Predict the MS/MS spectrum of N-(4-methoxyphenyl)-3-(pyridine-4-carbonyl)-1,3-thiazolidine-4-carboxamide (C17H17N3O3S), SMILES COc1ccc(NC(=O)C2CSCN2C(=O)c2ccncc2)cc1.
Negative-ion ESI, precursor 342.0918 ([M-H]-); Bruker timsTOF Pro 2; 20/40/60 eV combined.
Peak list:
High (> 30 %): [208.044]
Mid (5–30 %): [342.092 193.020 165.012 147.056 138.002 107.038 84.975]
Collision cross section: 182.3
